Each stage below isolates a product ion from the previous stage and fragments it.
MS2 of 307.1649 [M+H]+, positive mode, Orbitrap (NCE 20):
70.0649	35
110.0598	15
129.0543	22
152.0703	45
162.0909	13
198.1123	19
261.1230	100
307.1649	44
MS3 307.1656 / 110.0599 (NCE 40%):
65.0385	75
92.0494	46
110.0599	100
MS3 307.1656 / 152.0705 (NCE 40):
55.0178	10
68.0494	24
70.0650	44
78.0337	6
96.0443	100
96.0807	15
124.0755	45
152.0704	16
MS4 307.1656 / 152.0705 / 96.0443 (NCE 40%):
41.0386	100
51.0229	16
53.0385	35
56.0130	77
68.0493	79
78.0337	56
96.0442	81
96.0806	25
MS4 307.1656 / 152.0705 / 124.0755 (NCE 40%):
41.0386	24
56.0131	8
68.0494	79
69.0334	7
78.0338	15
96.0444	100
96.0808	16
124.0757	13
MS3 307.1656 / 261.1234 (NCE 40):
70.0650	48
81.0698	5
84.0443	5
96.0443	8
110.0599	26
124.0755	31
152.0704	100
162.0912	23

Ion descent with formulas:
C16H23N2O4+, minus C10H15NO3 gives C6H8NO+
C16H23N2O4+, minus C8H13NO2 gives C8H10NO2+, minus C3H4O gives C5H6NO+
C16H23N2O4+, minus C8H13NO2 gives C8H10NO2+, minus CO gives C7H10NO+
C16H23N2O4+, minus C2H6O gives C14H17N2O3+
formula: C16H22N2O4
smiles: CCOC(=O)CCC(=O)N1CCC(Oc2ccc(C)cn2)C1
